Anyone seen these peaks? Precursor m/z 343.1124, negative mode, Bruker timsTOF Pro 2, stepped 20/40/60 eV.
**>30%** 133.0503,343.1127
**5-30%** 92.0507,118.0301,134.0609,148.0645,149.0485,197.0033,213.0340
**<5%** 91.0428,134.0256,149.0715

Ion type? [M-H]-. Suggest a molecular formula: C18H20N2O3S. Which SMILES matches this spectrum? CC(=O)Nc1ccc(S(=O)(=O)NC2CCc3cc(C)ccc32)cc1.
